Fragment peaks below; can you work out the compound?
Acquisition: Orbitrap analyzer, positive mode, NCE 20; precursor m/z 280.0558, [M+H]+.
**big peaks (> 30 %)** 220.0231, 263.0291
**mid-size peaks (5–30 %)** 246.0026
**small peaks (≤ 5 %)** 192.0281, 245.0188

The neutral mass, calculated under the [M+H]+ assumption, is 280.0558 - 1.0073 = 279.0485 Da.
Within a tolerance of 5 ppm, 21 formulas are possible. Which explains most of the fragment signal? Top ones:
C7H13F4N3S2 -0.6 ppm, 68%
C9H11F2N3O3S -1.4 ppm, 69%
C6H9F4N3O5 +2.5 ppm, 87%
C12H10FN3O2S +2.7 ppm, 100%
Note: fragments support C12H10FN3O2S best. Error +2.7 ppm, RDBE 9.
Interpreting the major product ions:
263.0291 C12H8FN2O2S+, loss of ammonia (H3N)
246.0026 C12H5FNO2S+, loss of H6N2
220.0231 C11H7FNOS+, loss of CH4N2O
Rough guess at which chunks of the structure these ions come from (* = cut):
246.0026 *C(=O)Nc1sc(-c2ccc(F)cc2)cc1C(*)=O
220.0231 *c1sc(-c2ccc(F)cc2)cc1C(N)=O
Confirmed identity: TPCA-1, C12H10FN3O2S, NC(=O)Nc1sc(-c2ccc(F)cc2)cc1C(N)=O
Class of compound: Thiophenes / Thiophene carboxylic acids and derivatives
